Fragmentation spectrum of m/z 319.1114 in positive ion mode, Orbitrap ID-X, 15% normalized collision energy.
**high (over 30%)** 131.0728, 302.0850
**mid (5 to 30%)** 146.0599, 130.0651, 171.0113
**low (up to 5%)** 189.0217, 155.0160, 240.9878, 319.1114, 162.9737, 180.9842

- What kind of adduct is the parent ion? [M+H]+
- Anyone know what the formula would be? C16H18N2O3S
- Structure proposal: COc1ccccc1S(=O)(=O)NC1Cc2ccccc2C1N
